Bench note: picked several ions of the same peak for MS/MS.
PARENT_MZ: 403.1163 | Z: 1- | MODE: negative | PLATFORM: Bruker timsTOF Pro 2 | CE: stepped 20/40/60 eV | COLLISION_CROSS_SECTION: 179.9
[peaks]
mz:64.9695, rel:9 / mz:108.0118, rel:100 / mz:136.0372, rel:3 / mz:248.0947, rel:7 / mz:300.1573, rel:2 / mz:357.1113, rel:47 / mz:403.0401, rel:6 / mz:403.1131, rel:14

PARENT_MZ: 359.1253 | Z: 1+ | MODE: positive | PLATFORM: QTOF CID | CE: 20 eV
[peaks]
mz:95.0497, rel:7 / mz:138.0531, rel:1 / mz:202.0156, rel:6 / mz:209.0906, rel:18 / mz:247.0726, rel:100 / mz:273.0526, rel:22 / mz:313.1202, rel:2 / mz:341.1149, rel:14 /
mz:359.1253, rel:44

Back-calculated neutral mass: 358.1181 from 403.1163 as [M+HCOO]-; 358.1180 from 359.1253 as [M+H]+.
Proposed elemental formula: C13H21F3N2O4S. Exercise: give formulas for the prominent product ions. from the [M+HCOO]- precursor, 357.1113 C13H20F3N2O4S-; 108.0118 C2H6NO2S-; 64.9695 HO2S-. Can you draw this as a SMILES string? CN(C)S(=O)(=O)C1CN(C(=O)C(O)C2CCC2)CC1C(F)(F)F.
